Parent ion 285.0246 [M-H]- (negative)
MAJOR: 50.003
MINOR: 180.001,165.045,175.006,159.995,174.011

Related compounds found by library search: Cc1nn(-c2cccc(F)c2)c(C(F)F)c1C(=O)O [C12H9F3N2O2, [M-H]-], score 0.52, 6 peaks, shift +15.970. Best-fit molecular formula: C12H9ClF2N2O2. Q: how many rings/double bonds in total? 8. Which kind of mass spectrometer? Orbitrap ID-X. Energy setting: NCE 60%.
